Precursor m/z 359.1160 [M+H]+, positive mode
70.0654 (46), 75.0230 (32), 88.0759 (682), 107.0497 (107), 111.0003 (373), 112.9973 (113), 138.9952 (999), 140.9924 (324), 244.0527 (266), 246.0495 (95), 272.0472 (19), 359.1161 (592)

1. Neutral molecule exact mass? 358.1084
2. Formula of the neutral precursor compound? C19H19ClN2O3
3. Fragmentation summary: 138.9952 C7H4ClO+; 111.0003 C6H4Cl+; 88.0759 C4H10NO+
4. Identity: 3-chloro-N-{4-[2-(morpholin-4-yl)-2-oxoethyl]phenyl}benzamide
5. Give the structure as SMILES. O=C(Nc1ccc(CC(=O)N2CCOCC2)cc1)c1cccc(Cl)c1
6. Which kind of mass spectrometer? Bruker timsTOF Pro 2
7. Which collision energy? stepped 20/40/60 eV
8. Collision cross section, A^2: 196.5
